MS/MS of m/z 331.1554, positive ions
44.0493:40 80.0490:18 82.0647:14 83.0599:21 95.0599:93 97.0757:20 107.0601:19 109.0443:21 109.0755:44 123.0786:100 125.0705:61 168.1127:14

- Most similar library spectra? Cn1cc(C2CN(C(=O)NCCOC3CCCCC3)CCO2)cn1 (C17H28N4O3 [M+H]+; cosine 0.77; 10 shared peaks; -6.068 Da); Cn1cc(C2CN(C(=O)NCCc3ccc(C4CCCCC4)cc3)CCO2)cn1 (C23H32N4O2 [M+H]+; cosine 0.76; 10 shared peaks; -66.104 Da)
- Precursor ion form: [M+H-H2O]+
- Which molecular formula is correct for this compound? C17H21FN4O3
- Major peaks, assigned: 125.0705 C6H9N2O+; 123.0786 C6H9N3+; 109.0755 C6H9N2+; 95.0599 C5H7N2+; 44.0493 C2H6N+
- Which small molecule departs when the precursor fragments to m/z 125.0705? C11H11FN2O
- In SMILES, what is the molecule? Cn1cc(C2CN(C(=O)NCc3ccc(CO)c(F)c3)CCO2)cn1
- MS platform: Orbitrap ID-X
- Collision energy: 60% (normalized)
